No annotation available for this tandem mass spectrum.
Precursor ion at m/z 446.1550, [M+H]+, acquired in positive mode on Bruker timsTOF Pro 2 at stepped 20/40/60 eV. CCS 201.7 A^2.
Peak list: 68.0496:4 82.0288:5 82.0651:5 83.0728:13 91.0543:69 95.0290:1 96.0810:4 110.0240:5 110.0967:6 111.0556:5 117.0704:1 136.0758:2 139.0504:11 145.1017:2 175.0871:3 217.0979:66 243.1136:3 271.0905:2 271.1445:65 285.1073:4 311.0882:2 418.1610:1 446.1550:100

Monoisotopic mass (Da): 445.1472. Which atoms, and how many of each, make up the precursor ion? C22H25FN3O4S+. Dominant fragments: 271.1445 C16H19N2O2+, 91.0543 C7H7+, 83.0728 C5H9N+. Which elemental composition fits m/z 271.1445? C16H19N2O2+. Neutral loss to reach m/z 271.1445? C6H6FNO2S. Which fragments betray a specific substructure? 91.0543 = benzyl/tropylium. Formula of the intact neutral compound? C22H24FN3O4S. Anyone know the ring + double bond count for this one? 12. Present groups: imide; tertiary amine; sulfonamide; benzene ring; piperidine; aryl fluoride. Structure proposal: O=C1CC(N2CCC(NS(=O)(=O)c3ccc(F)cc3)CC2)C(=O)N1Cc1ccccc1. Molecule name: N-[1-(1-benzyl-2,5-dioxopyrrolidin-3-yl)piperidin-4-yl]-4-fluorobenzene-1-sulfonamide.
